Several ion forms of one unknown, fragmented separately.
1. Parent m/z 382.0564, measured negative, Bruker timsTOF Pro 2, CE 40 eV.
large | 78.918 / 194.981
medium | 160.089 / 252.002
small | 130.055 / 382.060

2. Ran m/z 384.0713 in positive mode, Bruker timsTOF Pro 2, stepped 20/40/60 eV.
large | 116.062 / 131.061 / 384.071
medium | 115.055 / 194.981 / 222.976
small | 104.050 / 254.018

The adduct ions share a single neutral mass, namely 383.0637 from 382.0564 as [M-H]-; 383.0640 from 384.0713 as [M+H]+.
formula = C19H18BrN3O
fragments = from the [M+H]+ precursor, 222.976 C10H8BrO+, 194.981 C9H8Br+, 131.061 C8H7N2+, 116.062 C9H8+, 115.055 C9H7+
name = N-[(1H-1,3-benzodiazol-2-yl)methyl]-1-(4-bromophenyl)-N-methylcyclopropane-1-carboxamide
smiles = CN(Cc1nc2ccccc2[nH]1)C(=O)C1(c2ccc(Br)cc2)CC1
